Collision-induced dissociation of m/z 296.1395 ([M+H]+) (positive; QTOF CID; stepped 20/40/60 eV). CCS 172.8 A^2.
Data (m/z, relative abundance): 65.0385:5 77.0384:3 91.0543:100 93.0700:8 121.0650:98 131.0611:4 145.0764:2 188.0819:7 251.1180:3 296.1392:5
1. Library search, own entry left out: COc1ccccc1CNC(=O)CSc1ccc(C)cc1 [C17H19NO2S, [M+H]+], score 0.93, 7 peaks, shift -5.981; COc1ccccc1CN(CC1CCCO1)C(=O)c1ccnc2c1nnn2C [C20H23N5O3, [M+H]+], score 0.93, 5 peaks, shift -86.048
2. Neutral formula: C17H17N3O2
3. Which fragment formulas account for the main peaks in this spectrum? 188.0819 C10H10N3O+, 131.0611 C8H7N2+, 121.0650 C8H9O+, 93.0700 C7H9+, 91.0543 C7H7+, 65.0385 C5H5+
4. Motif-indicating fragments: 91.0543 = benzyl/tropylium, 77.0384 = phenyl
5. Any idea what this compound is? 2-(1H-indazol-1-yl)-N-[(2-methoxyphenyl)methyl]acetamide
6. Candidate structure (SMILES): COc1ccccc1CNC(=O)Cn1ncc2ccccc21
